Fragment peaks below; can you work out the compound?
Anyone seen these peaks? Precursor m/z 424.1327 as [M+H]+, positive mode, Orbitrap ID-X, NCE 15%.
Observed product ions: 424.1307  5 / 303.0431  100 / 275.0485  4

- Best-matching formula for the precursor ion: C22H22N3O4S+
- Composition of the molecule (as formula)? C22H21N3O4S
- Compute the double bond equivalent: 14
- Substructures: amide, thioether, benzene ring
- Structure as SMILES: Cc1ccc(NC(=O)CSc2nccn(-c3ccc4c(c3)OCCO4)c2=O)c(C)c1
